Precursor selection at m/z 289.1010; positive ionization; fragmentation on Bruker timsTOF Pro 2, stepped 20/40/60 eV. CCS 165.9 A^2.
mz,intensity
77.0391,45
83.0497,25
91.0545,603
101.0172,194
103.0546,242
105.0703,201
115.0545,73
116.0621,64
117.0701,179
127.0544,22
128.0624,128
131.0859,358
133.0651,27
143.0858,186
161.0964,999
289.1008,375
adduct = [M+H]+
diagnostic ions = 77.0391 = phenyl
formula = C15H16N2O2S
class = Benzenoids / Benzene and substituted derivatives
smiles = O=C(Nc1nccs1)C1(c2ccccc2)CCOCC1
